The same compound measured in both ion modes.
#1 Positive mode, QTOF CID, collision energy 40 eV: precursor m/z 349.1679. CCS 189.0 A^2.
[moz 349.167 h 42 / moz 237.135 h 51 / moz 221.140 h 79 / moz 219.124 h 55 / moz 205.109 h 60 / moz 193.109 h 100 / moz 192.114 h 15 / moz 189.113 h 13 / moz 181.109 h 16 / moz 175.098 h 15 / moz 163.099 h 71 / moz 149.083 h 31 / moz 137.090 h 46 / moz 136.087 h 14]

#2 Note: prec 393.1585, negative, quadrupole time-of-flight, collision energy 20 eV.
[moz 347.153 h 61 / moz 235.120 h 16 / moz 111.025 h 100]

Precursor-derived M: 348.1606 from 349.1679 as [M+H]+; 348.1603 from 393.1585 as [M+HCOO]-.
{"formula": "C17H21FN4O3", "fragments": "from the [M+HCOO]- precursor, 347.153 C17H20FN4O3-; 235.120 C11H15N4O2-; 111.025 C6H4FO-", "smiles": "OC(CNc1cc(N2CCOCC2)ncn1)COc1ccc(F)cc1"}
